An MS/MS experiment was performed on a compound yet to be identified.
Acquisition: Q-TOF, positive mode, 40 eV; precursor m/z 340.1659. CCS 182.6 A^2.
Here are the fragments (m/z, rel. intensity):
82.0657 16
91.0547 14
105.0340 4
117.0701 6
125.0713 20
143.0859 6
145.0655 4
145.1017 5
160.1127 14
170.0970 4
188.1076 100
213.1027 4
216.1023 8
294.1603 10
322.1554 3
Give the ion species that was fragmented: [M+H]+
So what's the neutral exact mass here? 339.1583
Elemental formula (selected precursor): C19H22N3O3+
Main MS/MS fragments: 188.1076 C12H14NO+, 160.1127 C11H14N+, 125.0713 C6H9N2O+, 91.0547 C7H7+, 82.0657 C5H8N+
Characteristic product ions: 91.0547 = benzyl/tropylium
Formula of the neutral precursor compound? C19H21N3O3
Deduced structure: O=C(Nc1cc(OC)ccn1)C(c1ccccc1)N1CCCCC1=O
